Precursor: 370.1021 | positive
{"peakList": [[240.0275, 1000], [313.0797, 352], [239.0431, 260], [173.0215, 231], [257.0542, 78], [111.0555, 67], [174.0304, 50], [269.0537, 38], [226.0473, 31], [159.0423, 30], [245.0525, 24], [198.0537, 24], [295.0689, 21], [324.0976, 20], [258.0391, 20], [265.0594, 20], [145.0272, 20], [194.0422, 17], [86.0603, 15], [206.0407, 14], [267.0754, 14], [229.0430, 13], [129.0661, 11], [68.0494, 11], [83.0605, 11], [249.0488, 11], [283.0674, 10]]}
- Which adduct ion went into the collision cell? [M+H]+
- Computed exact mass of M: 369.0936
- Candidate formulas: C10H20Cl2F3N5O2 (+0.6 ppm), C11H24Cl2F2N3O2P (-0.8 ppm), C18H18ClF2NO3 (+1.3 ppm), C16H14F3N3O4 (+3.2 ppm), C17H21FNO3PS (-4.2 ppm); 125 CHNOPSFCl formulas within 10 ppm
- Give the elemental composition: C16H14F3N3O4
- Write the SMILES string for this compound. O=C1CN(C(=O)c2cc(-c3ccccc3C(F)(F)F)on2)CC(CO)N1
- State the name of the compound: (6S)-6-(hydroxymethyl)-4-{5-[2-(trifluoromethyl)phenyl]-1,2-oxazole-3-carbonyl}piperazin-2-one
- MS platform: Bruker timsTOF Pro 2
- Energy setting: 40 eV
- Collision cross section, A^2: 185.4
